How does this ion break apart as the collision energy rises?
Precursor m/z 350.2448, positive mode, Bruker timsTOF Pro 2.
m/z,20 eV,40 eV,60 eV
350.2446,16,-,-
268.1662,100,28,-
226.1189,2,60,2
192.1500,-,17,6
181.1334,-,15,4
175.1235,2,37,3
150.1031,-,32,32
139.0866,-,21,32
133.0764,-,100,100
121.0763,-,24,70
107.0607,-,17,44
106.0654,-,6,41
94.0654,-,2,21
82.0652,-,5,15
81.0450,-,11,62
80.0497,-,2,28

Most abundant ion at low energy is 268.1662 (C13H22N3O3+); at high energy it is 133.0764 (C8H9N2+).
1. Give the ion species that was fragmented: [M+H]+
2. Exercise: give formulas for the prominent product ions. 268.1662 C13H22N3O3+, 226.1189 C10H16N3O3+, 192.1500 C11H18N3+, 181.1334 C10H17N2O+, 175.1235 C11H15N2+, 150.1031 C8H12N3+, 139.0866 C7H11N2O+, 133.0764 C8H9N2+
3. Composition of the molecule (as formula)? C19H31N3O3
4. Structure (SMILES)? C1CCCC(OCC(=O)N2CC(CO)C(c3cnn(C(C)C)c3)C2)C1
